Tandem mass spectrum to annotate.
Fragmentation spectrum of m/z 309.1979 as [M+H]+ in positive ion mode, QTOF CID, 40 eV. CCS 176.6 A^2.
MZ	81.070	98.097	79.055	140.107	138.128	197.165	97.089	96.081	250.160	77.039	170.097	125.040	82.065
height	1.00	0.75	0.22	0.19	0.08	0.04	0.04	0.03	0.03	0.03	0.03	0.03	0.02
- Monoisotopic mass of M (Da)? 308.1900
- Assign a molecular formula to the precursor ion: C17H26FN2O2+
- Assign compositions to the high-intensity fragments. 98.097 C6H12N+; 81.070 C6H9+; 79.055 C6H7+
- Neutral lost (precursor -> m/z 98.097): C11H14FNO2
- Indicative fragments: 77.039 = phenyl
- Elemental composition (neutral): C17H25FN2O2
- RDBE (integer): 6
- Which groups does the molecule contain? amide, secondary amine, benzene ring, aryl fluoride
- Best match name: N-(4-{[2-(3-fluorophenoxy)propyl]amino}cyclohexyl)acetamide
- Suggested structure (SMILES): CC(=O)NC1CCC(NCC(C)Oc2cccc(F)c2)CC1
